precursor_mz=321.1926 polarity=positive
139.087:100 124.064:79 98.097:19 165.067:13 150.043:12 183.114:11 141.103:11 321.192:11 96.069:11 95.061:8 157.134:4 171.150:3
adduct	[M+H]+
neutral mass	320.1848
formula	C16H24N4O3
fragments	165.067 C8H9N2O2+, 150.043 C7H6N2O2+, 139.087 C7H11N2O+, 124.064 C6H8N2O+, 98.097 C6H12N+
groups	amide; methoxy; urea; pyridine; piperidine
smiles	COc1ncc(C)cc1NC(=O)NCC1CCN(C(C)=O)CC1
instrument	Bruker timsTOF Pro 2
collision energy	20/40/60 eV combined
ccs	175.9
